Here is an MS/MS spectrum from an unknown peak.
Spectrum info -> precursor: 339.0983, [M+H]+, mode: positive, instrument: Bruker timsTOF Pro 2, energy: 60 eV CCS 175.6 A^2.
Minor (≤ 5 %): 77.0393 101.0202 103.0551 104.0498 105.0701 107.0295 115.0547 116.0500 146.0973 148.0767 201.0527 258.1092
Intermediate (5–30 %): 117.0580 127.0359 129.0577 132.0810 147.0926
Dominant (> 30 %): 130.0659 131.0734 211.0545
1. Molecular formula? C16H16F2N2O2S
2. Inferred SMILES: NS(=O)(=O)c1ccc2c(c1)N(Cc1cc(F)cc(F)c1)CCC2
